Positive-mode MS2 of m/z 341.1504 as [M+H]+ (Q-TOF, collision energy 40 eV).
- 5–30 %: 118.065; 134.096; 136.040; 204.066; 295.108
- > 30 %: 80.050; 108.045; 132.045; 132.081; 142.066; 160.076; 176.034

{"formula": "C19H20N2O4", "smiles": "CCOC(=O)c1ccc2c(c1)CCCN2C(=O)c1cc(C2CC2)no1"}
